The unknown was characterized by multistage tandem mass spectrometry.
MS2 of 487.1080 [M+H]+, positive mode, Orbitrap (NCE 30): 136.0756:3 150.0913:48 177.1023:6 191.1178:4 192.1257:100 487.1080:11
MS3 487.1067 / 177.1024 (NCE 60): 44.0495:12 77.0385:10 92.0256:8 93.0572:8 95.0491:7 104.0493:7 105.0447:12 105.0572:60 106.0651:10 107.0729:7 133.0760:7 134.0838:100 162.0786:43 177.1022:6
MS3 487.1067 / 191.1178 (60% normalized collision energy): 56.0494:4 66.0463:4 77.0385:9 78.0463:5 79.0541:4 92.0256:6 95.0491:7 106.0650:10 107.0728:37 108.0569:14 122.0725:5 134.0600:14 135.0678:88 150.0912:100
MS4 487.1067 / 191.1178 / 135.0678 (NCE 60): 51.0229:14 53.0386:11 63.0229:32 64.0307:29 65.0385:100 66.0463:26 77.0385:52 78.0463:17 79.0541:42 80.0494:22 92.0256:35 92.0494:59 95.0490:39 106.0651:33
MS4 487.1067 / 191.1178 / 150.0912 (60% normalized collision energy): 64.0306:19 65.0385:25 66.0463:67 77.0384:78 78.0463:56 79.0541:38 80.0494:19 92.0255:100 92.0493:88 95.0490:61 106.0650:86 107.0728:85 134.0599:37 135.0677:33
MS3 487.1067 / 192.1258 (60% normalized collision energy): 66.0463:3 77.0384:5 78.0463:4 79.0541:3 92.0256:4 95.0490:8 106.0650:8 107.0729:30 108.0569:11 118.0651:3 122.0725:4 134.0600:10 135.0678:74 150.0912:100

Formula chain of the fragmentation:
C20H22F3N4O3S2+, minus C10H9F3N2O2S2 gives C10H13N2O+
C20H22F3N4O3S2+, minus C9H7F3N2O2S2 gives C11H15N2O+, minus C3H6N gives C8H9NO+
C20H22F3N4O3S2+, minus C9H7F3N2O2S2 gives C11H15N2O+, minus C2H3N gives C9H12NO+
C20H22F3N4O3S2+, minus C9H6F3N2O2S2 gives C11H16N2O+
FORMULA: C20H21F3N4O3S2
SMILES: C1CN(c2cccc(OC)c2)CCN1S(=O)(=O)c1cc(-c2cc(C(F)(F)F)[nH]n2)sc1C
NAME: 1-(3-METHOXYPHENYL)-4-({2-METHYL-5-[5-(TRIFLUOROMETHYL)-1H-PYRAZOL-3-YL]THIOPHEN-3-YL}SULFONYL)PIPERAZINE
